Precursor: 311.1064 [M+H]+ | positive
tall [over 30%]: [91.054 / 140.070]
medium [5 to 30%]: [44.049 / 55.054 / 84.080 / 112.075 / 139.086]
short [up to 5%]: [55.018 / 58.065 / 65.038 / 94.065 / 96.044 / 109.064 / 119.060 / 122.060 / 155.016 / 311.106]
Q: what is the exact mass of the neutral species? 310.0987. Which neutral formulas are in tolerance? C14H18N2O4S (+1.3 ppm), C17H15ClN4 (+1.9 ppm), C11H19FN2O5S (-2.4 ppm), C15H14N6S (-3.0 ppm); 31 CHNOPSFCl formulas within 5 ppm. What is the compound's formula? C14H18N2O4S. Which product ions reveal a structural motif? 84.080 = tetrahydropyridinium (piperidine type). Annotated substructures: amide; lactam; sulfonamide; benzene ring. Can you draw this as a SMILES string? Cc1ccccc1S(=O)(=O)NC(=O)C1CCN(C)C(=O)C1. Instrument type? Orbitrap ID-X. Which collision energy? NCE 20/30/60 merged.
